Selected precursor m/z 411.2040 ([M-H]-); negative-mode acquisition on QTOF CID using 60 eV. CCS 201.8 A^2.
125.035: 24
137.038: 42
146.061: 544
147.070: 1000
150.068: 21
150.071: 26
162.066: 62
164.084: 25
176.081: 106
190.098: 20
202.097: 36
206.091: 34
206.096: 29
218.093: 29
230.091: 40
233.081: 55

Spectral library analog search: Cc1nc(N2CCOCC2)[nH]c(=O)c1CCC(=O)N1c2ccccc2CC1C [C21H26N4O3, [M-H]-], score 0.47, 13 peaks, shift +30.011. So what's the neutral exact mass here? 412.2111. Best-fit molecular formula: C22H28N4O4. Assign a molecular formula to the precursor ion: C22H27N4O4-. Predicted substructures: amide; methoxy; benzene ring; morpholine; pyrimidine. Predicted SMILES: COc1ccc2c(c1)CCCN2C(=O)CCc1c(C)nc(N2CCOCC2)[nH]c1=O.
